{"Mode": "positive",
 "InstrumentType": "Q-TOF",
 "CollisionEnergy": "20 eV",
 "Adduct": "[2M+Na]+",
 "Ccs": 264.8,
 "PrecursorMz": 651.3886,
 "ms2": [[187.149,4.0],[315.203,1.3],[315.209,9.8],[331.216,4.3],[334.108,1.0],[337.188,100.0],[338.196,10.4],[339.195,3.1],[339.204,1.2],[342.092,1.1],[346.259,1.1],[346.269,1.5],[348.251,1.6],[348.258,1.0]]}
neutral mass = 314.1994
formula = C19H26N2O2
precursor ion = C38H52N4NaO4+
fragments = 337.188 C19H26N2NaO2+, 187.149 C14H19+
groups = amide; lactam; benzene ring
smiles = CC(C)Cc1ccc(C(NC(=O)C2CCC(=O)N2)C2CC2)cc1
